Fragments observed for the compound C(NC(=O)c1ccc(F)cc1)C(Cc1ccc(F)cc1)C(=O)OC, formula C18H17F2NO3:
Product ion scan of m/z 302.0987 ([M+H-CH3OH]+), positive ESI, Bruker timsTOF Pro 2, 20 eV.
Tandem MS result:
123.025, 999 C7H4FO+
135.061, 345 C9H8F+
140.051, 103
152.051, 57
163.056, 600
274.104, 42 C16H14F2NO+
302.099, 141 C17H14F2NO2+
Ion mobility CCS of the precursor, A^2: 162.8
